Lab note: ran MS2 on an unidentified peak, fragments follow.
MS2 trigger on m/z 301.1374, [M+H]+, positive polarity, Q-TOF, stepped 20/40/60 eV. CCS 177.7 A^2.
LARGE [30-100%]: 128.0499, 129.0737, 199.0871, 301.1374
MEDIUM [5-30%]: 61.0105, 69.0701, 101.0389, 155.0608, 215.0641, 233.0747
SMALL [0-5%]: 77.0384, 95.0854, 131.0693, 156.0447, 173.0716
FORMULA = C17H20N2OS
SMILES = O=C(NCCSC1CCCC1)c1ccc2ccccc2n1
NAME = N-[2-(cyclopentylsulfanyl)ethyl]quinoline-2-carboxamide
